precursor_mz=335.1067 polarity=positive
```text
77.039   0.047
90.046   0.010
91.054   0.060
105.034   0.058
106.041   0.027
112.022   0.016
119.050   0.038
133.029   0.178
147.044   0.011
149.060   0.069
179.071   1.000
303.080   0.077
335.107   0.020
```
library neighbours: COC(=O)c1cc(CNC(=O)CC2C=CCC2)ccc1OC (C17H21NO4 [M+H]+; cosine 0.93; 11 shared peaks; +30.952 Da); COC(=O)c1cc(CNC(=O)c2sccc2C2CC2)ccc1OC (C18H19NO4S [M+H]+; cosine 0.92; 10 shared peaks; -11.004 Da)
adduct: [M+H]+
neutral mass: 334.0987
formula: C16H18N2O4S
fragments: 303.080 C15H15N2O3S+, 179.071 C10H11O3+, 149.060 C9H9O2+, 133.029 C8H5O2+, 119.050 C8H7O+, 105.034 C7H5O+, 91.054 C7H7+, 77.039 C6H5+
neutral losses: CH4O (methanol) to 303.080
rdbe: 9
smiles: COC(=O)c1cc(CNC(=O)Cc2csc(C)n2)ccc1OC
instrument: Bruker timsTOF Pro 2
collision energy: stepped 20/40/60 eV
ccs: 174.0
